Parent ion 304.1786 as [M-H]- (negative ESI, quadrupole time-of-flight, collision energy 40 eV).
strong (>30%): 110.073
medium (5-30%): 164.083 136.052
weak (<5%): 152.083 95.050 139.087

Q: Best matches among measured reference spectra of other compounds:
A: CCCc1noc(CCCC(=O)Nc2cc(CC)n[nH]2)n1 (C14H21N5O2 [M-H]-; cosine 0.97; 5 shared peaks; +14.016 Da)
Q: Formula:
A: C15H23N5O2
Q: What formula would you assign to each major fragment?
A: 164.083 C8H10N3O-; 136.052 C6H6N3O-; 110.073 C5H8N3-
Q: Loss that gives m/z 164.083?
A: C7H12N2O
Q: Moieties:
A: amide, pyrazole
Q: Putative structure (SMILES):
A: CCc1cc(NC(=O)CCCc2nc(C(C)(C)C)no2)[nH]n1
Q: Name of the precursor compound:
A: 4-(3-tert-butyl-1,2,4-oxadiazol-5-yl)-N-(3-ethyl-1H-pyrazol-5-yl)butanamide
